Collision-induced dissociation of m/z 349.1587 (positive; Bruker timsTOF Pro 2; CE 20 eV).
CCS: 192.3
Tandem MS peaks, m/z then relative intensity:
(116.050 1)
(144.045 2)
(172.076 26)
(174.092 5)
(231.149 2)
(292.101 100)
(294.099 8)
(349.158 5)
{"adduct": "[M+H]+", "neutral_mass": "348.1508", "precursor_ion": "C18H25N2O3S+", "fragments": "292.101 C15H18NO3S+, 174.092 C11H12NO+, 172.076 C11H10NO+", "formula": "C18H24N2O3S", "rdbe": "8", "groups": "amide, sulfonamide, benzene ring", "smiles": "O=C(NC1CC1)c1ccc(CN(C2CC2)S(=O)(=O)CC2CC2)cc1"}
